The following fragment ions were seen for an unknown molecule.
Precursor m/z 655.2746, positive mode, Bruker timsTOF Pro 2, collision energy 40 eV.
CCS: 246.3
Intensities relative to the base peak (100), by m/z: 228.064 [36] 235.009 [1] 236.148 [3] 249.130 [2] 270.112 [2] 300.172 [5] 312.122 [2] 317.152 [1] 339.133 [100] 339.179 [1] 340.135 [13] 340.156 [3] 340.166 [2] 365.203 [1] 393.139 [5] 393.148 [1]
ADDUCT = [2M+Na]+
FORMULA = C17H20N2O4
NAME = 1-[2-(2-oxo-1,2,3,4-tetrahydroquinolin-1-yl)acetyl]piperidine-2-carboxylic acid
SMILES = c12ccccc1CCC(=O)N2CC(=O)N1CCCCC1C(=O)O
